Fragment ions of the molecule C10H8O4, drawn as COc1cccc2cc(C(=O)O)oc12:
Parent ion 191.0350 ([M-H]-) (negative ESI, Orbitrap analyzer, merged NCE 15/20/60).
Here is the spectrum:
191.034 <3> C10H7O4-, 147.044 <100> C9H7O2-, 132.021 <23> C8H4O2-, 104.026 <26> C7H4O-, 44.998 <6> CHO2-.
